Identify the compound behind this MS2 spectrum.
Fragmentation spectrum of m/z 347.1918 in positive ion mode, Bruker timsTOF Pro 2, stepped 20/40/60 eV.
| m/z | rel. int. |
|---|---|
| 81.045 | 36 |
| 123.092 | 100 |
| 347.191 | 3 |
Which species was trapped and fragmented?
[M+H]+
Assign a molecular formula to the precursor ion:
C15H28FN4O2S+
Which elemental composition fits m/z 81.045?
C4H5N2+
m/z 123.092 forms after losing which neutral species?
C8H17FN2O2S
What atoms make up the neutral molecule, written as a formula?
C15H27FN4O2S
Which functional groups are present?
tertiary amine, sulfonamide, pyrazole
Which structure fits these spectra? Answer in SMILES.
CCCn1cc(CN2CCCN(S(=O)(=O)CCCF)CC2)cn1
